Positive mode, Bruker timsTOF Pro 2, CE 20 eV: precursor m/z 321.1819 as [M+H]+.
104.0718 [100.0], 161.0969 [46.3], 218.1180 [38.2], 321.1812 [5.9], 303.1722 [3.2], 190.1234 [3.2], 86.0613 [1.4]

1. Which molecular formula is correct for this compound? C17H24N2O4
2. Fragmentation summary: 303.1722 C17H23N2O3+; 218.1180 C13H16NO2+; 190.1234 C12H16NO+; 161.0969 C11H13O+; 104.0718 C4H10NO2+
3. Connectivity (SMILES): C(=O)(NCC(=O)N1CC(O)C(O)C1)c1ccc(C(C)(C)C)cc1
